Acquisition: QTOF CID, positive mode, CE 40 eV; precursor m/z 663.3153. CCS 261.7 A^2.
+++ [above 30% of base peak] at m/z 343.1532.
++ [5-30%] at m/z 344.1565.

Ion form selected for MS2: [2M+Na]+. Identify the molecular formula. C19H20N4O.
